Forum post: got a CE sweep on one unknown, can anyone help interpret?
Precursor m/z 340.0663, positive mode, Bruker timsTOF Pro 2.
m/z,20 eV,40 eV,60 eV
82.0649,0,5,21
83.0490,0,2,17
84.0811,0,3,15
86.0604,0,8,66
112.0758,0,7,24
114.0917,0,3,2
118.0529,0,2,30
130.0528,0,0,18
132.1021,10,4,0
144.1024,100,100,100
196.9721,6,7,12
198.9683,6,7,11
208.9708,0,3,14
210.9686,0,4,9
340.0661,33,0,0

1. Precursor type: [M+H]+
2. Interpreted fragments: 208.9708 C8H6BrN2+; 196.9721 C7H6BrN2+; 144.1024 C7H14NO2+; 132.1021 C6H14NO2+; 130.0528 C8H6N2+; 118.0529 C7H6N2+; 112.0758 C6H10NO+; 86.0604 C4H8NO+
3. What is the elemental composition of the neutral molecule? C14H18BrN3O2
4. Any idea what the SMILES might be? COC1CC(CO)N(Cc2nc3cc(Br)ccc3[nH]2)C1
5. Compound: [(2S,4R)-1-[(5-bromo-1H-1,3-benzodiazol-2-yl)methyl]-4-methoxypyrrolidin-2-yl]methanol
